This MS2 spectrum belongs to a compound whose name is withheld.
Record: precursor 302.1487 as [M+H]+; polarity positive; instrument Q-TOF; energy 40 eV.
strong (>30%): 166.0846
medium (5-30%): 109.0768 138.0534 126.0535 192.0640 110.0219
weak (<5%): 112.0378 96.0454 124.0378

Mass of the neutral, [M+H]+ basis: 302.1487 - 1.0073 = 301.1414 Da
Mass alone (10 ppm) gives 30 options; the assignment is C14H18F3N3O, error +4.1 ppm, RDBE 6.
Going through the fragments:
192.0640 C8H9F3NO+, loss of C6H10N2
166.0846 C7H11F3N+, loss of C7H8N2O
138.0534 C5H7F3N+, loss of C9H12N2O
126.0535 C4H7F3N+, loss of C10H12N2O
112.0378 C3H5F3N+, loss of C11H14N2O
110.0219 C3H3F3N+, loss of C11H16N2O
Suggested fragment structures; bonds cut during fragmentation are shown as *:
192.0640 *C(=O)C1CCCN(CC(F)(F)F)C1
166.0846 *C1CCCN(CC(F)(F)F)C1
Candidate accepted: c1ccc(N(C)C(=O)C2CCCN(CC(F)(F)F)C2)cn1, C14H18F3N3O.
